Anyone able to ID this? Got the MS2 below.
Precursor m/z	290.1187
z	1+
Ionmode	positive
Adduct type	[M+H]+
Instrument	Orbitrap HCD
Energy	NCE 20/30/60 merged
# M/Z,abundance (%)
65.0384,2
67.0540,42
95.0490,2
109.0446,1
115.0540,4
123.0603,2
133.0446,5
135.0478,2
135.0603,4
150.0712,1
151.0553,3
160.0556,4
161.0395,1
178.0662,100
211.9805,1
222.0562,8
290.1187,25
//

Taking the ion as [M+H]+, the neutral mass is 290.1187 - 1.0073 = 289.1114 Da.
Neutral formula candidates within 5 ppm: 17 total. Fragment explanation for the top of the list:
C16H16FNO3 0.0 ppm, 99%
C7H18F2N5O3P -0.4 ppm, 96%
C9H16FN7OS -2.4 ppm, 42%
C9H22ClFN3O2P -2.8 ppm, 59%
C10H17FN5O2P +3.6 ppm, 92%
Highest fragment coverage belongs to C16H16FNO3, which deviates by 0.0 ppm and has RDBE 9.
Consistent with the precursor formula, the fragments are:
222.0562 C11H9FNO3+, loss of C5H8
178.0662 C10H9FNO+, loss of C6H8O2
160.0556 C10H7FN+, loss of C6H10O3
135.0603 C9H8F+, loss of C7H9NO3
133.0446 C9H6F+, loss of C7H11NO3
115.0540 C9H7+, loss of C7H10FNO3
67.0540 C5H7+, loss of C11H10FNO3
Candidate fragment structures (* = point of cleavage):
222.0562 *C(=O)N1CCc2c(F)ccc(C(=O)O)c2C1
67.0540 *C1CC=CC1
These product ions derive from c1(F)ccc(C(=O)O)c2c1CCN(C(=O)C1CC=CC1)C2, molecular formula C16H16FNO3.
